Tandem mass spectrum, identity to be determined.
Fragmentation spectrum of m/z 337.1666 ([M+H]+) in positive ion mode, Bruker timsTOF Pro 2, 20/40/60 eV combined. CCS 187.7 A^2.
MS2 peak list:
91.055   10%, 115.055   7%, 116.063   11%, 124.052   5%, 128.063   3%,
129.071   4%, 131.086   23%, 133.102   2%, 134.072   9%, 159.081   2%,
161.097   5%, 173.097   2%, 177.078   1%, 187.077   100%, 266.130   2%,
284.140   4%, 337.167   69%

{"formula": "C19H20N4O2", "groups": "amide; nitrile; benzene ring; furan; pyrazole", "smiles": "Cc1cc(NC(=O)c2oc3c(C)ccc(C)c3c2C)n(CCC#N)n1"}
